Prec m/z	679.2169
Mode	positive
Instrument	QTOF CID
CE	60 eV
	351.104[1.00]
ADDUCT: [2M+Na]+
FORMULA: C17H14F2N4O
